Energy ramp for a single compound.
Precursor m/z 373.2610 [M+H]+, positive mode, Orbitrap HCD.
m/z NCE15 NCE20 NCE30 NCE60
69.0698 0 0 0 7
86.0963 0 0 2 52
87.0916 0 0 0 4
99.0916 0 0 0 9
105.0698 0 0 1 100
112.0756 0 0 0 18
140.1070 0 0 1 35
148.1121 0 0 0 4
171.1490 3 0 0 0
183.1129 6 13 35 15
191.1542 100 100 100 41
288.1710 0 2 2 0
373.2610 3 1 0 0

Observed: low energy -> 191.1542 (C12H19N2+) base peak; high energy -> 105.0698 (C8H9+) base peak.
FRAGMENTS: 191.1542 C12H19N2+; 183.1129 C9H15N2O2+; 140.1070 C8H14NO+; 112.0756 C6H10NO+; 105.0698 C8H9+; 86.0963 C5H12N+
FORMULA: C21H32N4O2
SMILES: C1CCN(C(=O)CCNC(=O)N2CCN(CCc3ccccc3)CC2)CC1
